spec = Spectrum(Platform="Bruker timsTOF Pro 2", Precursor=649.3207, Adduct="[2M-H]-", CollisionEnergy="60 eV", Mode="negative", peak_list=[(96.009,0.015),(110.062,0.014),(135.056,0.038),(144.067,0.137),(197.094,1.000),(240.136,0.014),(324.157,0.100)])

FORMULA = C15H23N3O5
FRAGMENTS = 324.157 C15H22N3O5-; 144.067 C6H10NO3-; 135.056 C7H7N2O-
GROUPS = carboxylic acid; amide; morpholine
SMILES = CC(C)(C)c1noc(CCC(=O)N2CCOC(CC(=O)O)C2)n1
